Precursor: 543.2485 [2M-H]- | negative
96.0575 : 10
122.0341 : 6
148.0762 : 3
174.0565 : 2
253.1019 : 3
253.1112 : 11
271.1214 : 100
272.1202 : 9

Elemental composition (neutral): C14H16N4O2. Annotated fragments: 271.1214 C14H15N4O2-, 253.1112 C14H13N4O-, 122.0341 C5H4N3O-, 96.0575 C4H6N3-. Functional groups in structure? alcohol, urea, benzene ring, pyrazole. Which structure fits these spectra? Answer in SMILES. O=C(NCc1cc[nH]n1)NC1c2ccccc2CC1O. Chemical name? 3-[(1R,2S)-2-hydroxy-2,3-dihydro-1H-inden-1-yl]-1-[(1H-pyrazol-3-yl)methyl]urea. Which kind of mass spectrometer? Bruker timsTOF Pro 2. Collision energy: stepped 20/40/60 eV. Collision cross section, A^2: 223.4.
